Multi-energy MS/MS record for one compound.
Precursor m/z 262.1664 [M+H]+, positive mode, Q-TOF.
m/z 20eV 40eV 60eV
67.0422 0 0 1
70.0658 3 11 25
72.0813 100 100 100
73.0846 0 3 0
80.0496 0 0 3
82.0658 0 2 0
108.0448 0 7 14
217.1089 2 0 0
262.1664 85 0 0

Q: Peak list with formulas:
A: 108.0448 C6H6NO+, 72.0813 C4H10N+, 70.0658 C4H8N+
Q: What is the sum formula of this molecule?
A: C13H19N5O
Q: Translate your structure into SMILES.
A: CN(C)CCn1cc(NC(=O)c2cccn2C)cn1
Q: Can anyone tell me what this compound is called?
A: N-{1-[2-(dimethylamino)ethyl]-1H-pyrazol-4-yl}-1-methyl-1H-pyrrole-2-carboxamide
